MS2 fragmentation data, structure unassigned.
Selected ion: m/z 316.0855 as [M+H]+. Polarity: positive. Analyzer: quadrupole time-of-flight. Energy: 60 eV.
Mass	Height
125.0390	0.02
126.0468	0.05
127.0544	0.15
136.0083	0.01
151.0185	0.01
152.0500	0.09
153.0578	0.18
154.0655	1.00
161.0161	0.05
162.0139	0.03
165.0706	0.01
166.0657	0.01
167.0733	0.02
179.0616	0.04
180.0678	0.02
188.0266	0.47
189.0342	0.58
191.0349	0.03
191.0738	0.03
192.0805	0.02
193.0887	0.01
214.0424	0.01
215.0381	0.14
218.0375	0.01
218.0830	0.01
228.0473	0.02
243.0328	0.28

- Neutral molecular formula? C16H14ClN3O2
- Propose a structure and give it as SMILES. c1cc(Cl)ccc1-c1cncc(C(=O)NC2(C(N)=O)CC2)c1
